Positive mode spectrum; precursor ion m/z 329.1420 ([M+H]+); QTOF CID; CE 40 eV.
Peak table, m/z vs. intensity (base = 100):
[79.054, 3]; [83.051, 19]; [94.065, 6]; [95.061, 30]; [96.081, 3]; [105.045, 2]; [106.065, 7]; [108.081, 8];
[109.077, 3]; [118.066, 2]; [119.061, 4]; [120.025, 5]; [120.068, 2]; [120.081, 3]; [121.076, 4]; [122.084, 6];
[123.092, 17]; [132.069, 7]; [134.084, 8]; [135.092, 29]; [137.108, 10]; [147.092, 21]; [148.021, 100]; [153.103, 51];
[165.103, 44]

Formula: C17H17FN4O2
Smiles: Cn1cc(C2OCCC2CNC(=O)c2ccc(F)c(C#N)c2)cn1
